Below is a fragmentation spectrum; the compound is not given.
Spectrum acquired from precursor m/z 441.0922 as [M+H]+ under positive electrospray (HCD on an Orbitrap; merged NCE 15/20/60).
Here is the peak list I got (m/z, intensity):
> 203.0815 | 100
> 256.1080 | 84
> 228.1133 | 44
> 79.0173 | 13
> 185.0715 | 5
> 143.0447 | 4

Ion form [M+H]+; neutral M computed as 441.0922 - 1.0073 = 440.0849.
Allowing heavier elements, C21H21BrN4O2 fits at +0.3 ppm (RDBE 13).
Major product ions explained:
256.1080 C14H14N3O2+, loss of C7H8BrN
228.1133 C13H14N3O+, loss of C8H8BrNO
203.0815 C11H11N2O2+, loss of C10H11BrN2
185.0715 C11H9N2O+, loss of C10H13BrN2O
Pieces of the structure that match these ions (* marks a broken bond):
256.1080 *C(=O)CN(C)C(=O)c1cc(Cc2ccccc2)[nH]n1
228.1133 *CN(C)C(=O)c1cc(Cc2ccccc2)[nH]n1
203.0815 *C(=O)N(C)CC(=O)Nc1ccc(*)cc1C
185.0715 *C(=O)c1cc(Cc2ccccc2)[nH]n1
These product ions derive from Cc1cc(Br)ccc1NC(=O)CN(C)C(=O)c1cc(Cc2ccccc2)[nH]n1, molecular formula C21H21BrN4O2.
